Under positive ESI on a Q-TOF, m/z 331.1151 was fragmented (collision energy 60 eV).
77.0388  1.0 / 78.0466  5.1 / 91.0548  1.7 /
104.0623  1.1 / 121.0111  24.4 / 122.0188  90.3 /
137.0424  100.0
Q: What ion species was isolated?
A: [M+H]+
Q: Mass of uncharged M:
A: 330.1072
Q: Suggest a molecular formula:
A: C14H22N2O3S2
Q: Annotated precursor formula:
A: C14H23N2O3S2+
Q: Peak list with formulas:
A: 137.0424 C8H9S+; 122.0188 C7H6S+; 121.0111 C7H5S+; 78.0466 C6H6+
Q: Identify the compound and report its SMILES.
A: c1cc(CNCCS(=O)(=O)N2CCOCC2)ccc1SC
